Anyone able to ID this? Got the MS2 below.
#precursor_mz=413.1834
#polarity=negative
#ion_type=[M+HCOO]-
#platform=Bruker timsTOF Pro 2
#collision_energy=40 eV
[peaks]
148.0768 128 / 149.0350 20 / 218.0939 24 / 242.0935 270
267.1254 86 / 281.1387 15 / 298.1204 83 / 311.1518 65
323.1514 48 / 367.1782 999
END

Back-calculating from [M+HCOO]-, 413.1834 - 44.9982 yields a neutral mass of 368.1852 Da.
formula_candidates=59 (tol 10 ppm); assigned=C20H24N4O3; error=+1.0 ppm; rdbe=11
Assigned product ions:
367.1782 C20H23N4O3-, loss of formic acid from the adduct (CH2O2)
323.1514 C18H19N4O2-, loss of C3H6O3
311.1518 C17H19N4O2-, loss of C4H6O3
267.1254 C15H15N4O-, loss of C6H10O4
148.0768 C9H10NO-, loss of C12H15N3O4
The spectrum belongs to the C20H24N4O3 compound CCC(=O)Nc1cccc(C(=O)NCc2cccc(N3CCOCC3)n2)c1.
